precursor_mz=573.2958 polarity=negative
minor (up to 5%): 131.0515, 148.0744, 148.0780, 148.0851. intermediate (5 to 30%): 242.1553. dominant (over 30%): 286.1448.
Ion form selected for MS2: [2M-H]-. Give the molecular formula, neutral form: C17H21NO3. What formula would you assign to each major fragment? 286.1448 C17H20NO3-; 242.1553 C16H20NO-. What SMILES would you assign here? O=C(CCc1ccc(C(=O)O)cc1)NCC1CC=CCC1. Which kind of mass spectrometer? Bruker timsTOF Pro 2. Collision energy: 20/40/60 eV combined. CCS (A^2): 239.2.
